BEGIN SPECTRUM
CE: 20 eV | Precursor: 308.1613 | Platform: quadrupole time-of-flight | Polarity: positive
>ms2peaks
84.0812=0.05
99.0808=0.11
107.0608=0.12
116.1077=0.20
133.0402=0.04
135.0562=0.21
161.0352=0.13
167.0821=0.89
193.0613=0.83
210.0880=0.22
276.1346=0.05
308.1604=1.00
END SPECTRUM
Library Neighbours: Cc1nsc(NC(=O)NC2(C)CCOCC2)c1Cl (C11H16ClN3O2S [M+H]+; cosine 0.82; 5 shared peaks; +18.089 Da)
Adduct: [M+H]+
Formula: C15H21N3O4
Precursor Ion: C15H22N3O4+
Fragments: 210.0880 C9H12N3O3+, 193.0613 C9H9N2O3+, 167.0821 C8H11N2O2+, 135.0562 C7H7N2O+, 116.1077 C6H14NO+
Smiles: C(=O)(Nc1cccc(CC(=O)OC)n1)NC1(COC)CCC1
